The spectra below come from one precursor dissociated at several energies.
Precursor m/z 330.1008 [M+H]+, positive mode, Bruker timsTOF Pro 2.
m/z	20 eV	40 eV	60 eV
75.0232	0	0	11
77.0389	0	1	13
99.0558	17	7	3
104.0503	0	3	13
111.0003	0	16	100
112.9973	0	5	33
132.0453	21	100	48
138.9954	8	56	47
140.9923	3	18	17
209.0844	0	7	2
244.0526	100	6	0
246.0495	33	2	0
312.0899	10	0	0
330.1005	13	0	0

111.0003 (C6H4Cl+) becomes the base peak at high energy, while 244.0526 (C14H11ClNO+) holds that role at low energy.
fragments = 244.0526 C14H11ClNO+, 138.9954 C7H4ClO+, 132.0453 C8H6NO+, 111.0003 C6H4Cl+, 104.0503 C7H6N+, 99.0558 C4H7N2O+, 77.0389 C6H5+, 75.0232 C6H3+
formula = C17H16ClN3O2
smiles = O=C(Nc1ccccc1CN1CCNC1=O)c1cccc(Cl)c1
